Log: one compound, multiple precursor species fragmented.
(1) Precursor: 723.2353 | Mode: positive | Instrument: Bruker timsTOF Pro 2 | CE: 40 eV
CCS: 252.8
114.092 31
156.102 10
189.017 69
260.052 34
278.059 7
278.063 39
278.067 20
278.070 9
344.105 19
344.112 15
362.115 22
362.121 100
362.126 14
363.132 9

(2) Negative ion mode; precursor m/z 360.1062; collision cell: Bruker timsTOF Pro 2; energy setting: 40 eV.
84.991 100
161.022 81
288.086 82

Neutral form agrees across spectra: 361.1140 from 723.2353 as [2M+H]+; 361.1135 from 360.1062 as [M-H]-.
1. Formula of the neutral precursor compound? C16H18F3NO5
2. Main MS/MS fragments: from the [M-H]- precursor, 288.086 C13H13F3NO3-, 161.022 C7H4F3O-, 84.991 CF3O-
3. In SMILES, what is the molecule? O=C(O)CCN(C(=O)c1ccc(OC(F)(F)F)cc1)C1CCOCC1
